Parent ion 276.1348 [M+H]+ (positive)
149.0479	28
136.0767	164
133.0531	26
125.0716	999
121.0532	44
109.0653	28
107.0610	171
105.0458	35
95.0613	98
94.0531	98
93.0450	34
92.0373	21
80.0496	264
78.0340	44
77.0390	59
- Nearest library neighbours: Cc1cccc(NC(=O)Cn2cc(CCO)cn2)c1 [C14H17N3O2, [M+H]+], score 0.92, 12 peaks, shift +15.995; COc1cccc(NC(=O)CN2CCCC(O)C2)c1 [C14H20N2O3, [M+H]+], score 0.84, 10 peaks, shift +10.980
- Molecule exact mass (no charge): 275.1270
- Deduce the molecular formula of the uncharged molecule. C14H17N3O3
- Assign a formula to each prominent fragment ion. 136.0767 C8H10NO+; 125.0716 C6H9N2O+; 107.0610 C6H7N2+; 95.0613 C5H7N2+; 94.0531 C5H6N2+; 80.0496 C5H6N+; 78.0340 C5H4N+; 77.0390 C6H5+
- What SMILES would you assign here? COc1ccc(NC(=O)Cn2cc(CCO)cn2)cc1
- Instrument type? Bruker timsTOF Pro 2
- Which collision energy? 40 eV
- Collision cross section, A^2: 168.3
